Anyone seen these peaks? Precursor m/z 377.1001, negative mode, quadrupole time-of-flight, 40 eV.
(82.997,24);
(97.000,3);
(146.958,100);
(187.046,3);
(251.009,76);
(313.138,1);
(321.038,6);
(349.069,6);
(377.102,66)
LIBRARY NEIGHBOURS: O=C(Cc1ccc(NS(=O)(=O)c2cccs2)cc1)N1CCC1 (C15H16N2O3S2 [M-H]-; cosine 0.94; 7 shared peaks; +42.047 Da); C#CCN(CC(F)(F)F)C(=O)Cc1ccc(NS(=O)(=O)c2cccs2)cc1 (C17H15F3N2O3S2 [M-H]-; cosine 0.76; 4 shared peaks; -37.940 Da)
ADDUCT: [M-H]-
FORMULA: C18H22N2O3S2
SMILES: C=C(C)CN(CC)C(=O)Cc1ccc(NS(=O)(=O)c2cccs2)cc1
